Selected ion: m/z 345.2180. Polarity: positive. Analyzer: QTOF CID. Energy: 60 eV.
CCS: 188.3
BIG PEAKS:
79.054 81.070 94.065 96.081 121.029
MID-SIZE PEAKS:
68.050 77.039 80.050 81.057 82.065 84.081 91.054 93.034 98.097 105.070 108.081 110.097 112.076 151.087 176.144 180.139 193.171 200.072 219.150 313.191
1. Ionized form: [M+H]+
2. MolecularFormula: C20H28N2O3
3. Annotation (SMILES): N1(CC2(OC)CCCC2)CCC2(CC1)CNC(=O)c1ccccc1O2
